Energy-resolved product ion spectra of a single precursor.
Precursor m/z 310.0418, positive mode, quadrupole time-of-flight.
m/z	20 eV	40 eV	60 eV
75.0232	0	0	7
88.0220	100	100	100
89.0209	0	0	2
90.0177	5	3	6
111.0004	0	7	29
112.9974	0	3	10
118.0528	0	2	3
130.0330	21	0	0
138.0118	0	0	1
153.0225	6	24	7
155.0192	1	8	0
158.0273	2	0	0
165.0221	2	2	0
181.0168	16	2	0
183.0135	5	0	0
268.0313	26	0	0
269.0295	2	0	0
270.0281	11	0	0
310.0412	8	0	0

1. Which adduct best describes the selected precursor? [M+H]+
2. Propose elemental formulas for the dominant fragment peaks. 268.0313 C11H11ClN3OS+, 181.0168 C8H6ClN2O+, 153.0225 C7H6ClN2+, 130.0330 C5H8NOS+, 111.0004 C4H3N2S+, 88.0220 C3H6NS+
3. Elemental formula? C13H12ClN3O2S
4. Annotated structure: CC(=O)N1CSCC1c1nc(-c2cccc(Cl)c2)no1
